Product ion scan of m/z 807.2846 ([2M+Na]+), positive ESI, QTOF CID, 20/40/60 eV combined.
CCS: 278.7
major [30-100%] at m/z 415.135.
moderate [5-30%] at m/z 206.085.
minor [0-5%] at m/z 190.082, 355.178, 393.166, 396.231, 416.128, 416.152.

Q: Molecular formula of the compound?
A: C19H19F3N4O2
